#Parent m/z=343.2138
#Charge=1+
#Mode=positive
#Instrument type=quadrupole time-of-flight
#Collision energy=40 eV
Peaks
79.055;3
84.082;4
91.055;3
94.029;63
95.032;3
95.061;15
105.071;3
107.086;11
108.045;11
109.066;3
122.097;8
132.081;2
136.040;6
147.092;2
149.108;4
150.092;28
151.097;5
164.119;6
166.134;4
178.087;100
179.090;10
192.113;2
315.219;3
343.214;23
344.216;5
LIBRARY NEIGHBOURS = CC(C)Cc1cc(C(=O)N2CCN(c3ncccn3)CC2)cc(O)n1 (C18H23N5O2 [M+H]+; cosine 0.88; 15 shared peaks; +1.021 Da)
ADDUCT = [M+H]+
NEUTRAL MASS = 342.2056
FORMULA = C19H26N4O2
GROUPS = amide, pyridine, pyrrolidine, pyrazole
SMILES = CC(C)Cc1cc(C(=O)N2CCC(Cc3cnn(C)c3)C2)cc(O)n1
